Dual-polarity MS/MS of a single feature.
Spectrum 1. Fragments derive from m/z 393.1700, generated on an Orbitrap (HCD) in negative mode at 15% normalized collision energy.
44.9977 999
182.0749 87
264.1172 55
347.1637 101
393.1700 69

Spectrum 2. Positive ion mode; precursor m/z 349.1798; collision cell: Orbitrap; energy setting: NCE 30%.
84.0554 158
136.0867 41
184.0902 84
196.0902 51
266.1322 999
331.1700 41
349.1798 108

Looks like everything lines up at 348.1718 from 393.1700 as [M+HCOO]-; 348.1725 from 349.1798 as [M+H]+ neutral.
Elemental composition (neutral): C16H24N6OS. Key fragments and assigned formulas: from the [M+H]+ precursor, 266.1322 C13H20N3OS+, 196.0902 C9H14N3S+, 184.0902 C8H14N3S+, 136.0867 C7H10N3+, 84.0554 C3H6N3+. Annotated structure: Cn1ncnc1C1(O)CCN(c2nc(C3CCCCC3)ns2)CC1.
